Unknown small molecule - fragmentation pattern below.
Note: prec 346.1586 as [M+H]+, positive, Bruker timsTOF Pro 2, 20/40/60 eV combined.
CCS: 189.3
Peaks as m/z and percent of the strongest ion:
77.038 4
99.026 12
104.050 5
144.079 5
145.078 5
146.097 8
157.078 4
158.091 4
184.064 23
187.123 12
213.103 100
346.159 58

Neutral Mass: 345.1511
Precursor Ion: C18H24N3O2S+
Fragments: 213.103 C13H13N2O+; 187.123 C12H15N2+; 184.064 C11H8N2O+; 157.078 C10H9N2+; 99.026 C5H7S+
Diagnostic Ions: 77.038 = phenyl
Formula: C18H23N3O2S
Rdbe: 9
Groups: amide, alcohol, thioether, benzene ring, pyrazole
Smiles: CCCc1c(C(=O)NCC2(O)CCSC2)cnn1-c1ccccc1
